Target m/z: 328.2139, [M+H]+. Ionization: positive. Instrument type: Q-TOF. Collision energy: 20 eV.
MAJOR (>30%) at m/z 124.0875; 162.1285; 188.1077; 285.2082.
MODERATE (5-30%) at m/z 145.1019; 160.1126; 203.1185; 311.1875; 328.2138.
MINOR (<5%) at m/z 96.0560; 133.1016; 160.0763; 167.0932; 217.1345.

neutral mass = 327.2059
precursor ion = C18H26N5O+
fragments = 311.1875 C18H23N4O+, 203.1185 C12H15N2O+, 188.1077 C12H14NO+, 162.1285 C11H16N+, 160.1126 C11H14N+, 145.1019 C11H13+, 124.0875 C6H10N3+
neutral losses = H3N (ammonia) to 311.1875
formula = C18H25N5O
rdbe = 9
groups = urea, benzene ring
name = 6-ethyl-N-[(2-ethyl-5-methyl-2H-1,2,3-triazol-4-yl)methyl]-1,2,3,4-tetrahydroisoquinoline-2-carboxamide
smiles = CCc1ccc2c(c1)CCN(C(=O)NCc1nn(CC)nc1C)C2
